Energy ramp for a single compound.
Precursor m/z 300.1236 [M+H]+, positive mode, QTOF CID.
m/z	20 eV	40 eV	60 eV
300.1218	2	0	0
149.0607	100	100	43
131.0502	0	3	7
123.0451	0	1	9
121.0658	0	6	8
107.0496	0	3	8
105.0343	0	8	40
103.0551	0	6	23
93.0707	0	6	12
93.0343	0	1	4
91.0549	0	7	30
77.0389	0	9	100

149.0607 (C9H9O2+) dominates at low energy and 77.0389 (C6H5+) at high energy.
formula: C17H17NO4
smiles: O=C(O)c1ccc(CNCc2cccc3c2OCCO3)cc1
